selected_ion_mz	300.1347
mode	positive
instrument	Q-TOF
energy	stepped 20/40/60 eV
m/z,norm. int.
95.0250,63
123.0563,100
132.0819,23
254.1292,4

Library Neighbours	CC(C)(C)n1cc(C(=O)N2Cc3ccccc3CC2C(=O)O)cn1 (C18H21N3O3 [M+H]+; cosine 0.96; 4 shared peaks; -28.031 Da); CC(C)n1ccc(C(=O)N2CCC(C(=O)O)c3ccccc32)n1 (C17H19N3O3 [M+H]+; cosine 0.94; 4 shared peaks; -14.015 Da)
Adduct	[M+H]+
Candidate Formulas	C16H17N3O3 (+1.4 ppm), C13H18FN3O4 (-2.4 ppm), C9H14FN9O2 (+6.6 ppm), C14H14FN7 (-6.8 ppm); 32 CHNOPSFCl formulas within 10 ppm
Formula	C16H17N3O3
Precursor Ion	C16H18N3O3+
Fragments	254.1292 C15H16N3O+, 132.0819 C9H10N+, 123.0563 C6H7N2O+, 95.0250 C4H3N2O+
Smiles	O=C(O)C1c2ccccc2CCN1C(=O)c1cnn(CC)c1
Name	2-(1-ethyl-1H-pyrazole-4-carbonyl)-1,2,3,4-tetrahydroisoquinoline-1-carboxylic acid
